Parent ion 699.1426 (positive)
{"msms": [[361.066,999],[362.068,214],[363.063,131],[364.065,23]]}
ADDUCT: [2M+Na]+
FORMULA: C15H18N2O3S2
INSTRUMENT: Bruker timsTOF Pro 2
COLLISION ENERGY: stepped 20/40/60 eV
CCS: 258.5
